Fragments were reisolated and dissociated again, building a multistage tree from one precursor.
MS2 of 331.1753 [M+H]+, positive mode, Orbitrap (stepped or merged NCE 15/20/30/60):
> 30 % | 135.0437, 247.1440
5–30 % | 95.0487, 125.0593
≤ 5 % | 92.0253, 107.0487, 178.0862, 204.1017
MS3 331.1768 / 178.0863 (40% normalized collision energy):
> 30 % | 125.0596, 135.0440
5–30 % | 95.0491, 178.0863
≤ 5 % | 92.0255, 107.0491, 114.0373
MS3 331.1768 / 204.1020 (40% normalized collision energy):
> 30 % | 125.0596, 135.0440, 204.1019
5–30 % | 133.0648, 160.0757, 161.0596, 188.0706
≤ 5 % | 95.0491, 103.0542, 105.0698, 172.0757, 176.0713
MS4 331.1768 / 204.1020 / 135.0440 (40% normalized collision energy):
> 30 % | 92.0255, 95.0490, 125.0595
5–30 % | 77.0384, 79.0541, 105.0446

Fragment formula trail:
C17H23N4O3+, minus C7H11N3O gives C10H12NO2+
C17H23N4O3+, minus C5H9N3O gives C12H14NO2+, minus C4H7N gives C8H7O2+
{"formula": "C17H22N4O3", "smiles": "COc1cccc(C(=O)N2CCN(C(C)c3nc(C)no3)CC2)c1"}
